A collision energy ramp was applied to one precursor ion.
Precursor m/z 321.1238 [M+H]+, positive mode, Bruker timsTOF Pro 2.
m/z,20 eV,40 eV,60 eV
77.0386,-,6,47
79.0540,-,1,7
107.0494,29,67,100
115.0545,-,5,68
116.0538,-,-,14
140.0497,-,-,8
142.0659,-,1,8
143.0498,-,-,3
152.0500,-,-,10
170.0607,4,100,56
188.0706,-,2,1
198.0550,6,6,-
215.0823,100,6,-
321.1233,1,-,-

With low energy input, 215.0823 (C12H11N2O2+) is the prominent product ion; with high energy input, 107.0494 (C7H7O+) is.
Assigned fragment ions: 215.0823 C12H11N2O2+, 170.0607 C11H8NO+, 107.0494 C7H7O+, 77.0386 C6H5+
What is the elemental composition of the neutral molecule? C19H16N2O3
Structural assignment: O=C(NCc1ccc(O)cc1)c1cc(Oc2ccccc2)ccn1
